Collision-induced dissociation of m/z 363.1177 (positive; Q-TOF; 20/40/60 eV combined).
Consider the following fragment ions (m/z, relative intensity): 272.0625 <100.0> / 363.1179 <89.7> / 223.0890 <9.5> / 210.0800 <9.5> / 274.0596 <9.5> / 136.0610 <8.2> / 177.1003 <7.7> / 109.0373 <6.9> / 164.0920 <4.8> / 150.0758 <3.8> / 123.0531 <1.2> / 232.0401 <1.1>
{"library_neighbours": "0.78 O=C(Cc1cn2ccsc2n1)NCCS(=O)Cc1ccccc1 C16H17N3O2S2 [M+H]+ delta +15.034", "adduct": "[M+Na]+", "formula": "C16H24N2O2S2", "precursor_ion": "C16H24N2NaO2S2+", "fragments": "272.0625 C9H17N2NaO2S2+, 223.0890 C11H15N2OS+, 210.0800 C8H15N2NaOS+, 177.1003 C8H14N2NaO+, 164.0920 C7H13N2NaO+, 150.0758 C6H11N2NaO+, 136.0610 C5H9N2NaO+, 109.0373 C3H6N2NaO+", "smiles": "CC1(C)CN(C(=O)NCCS(=O)Cc2ccccc2)CCS1"}
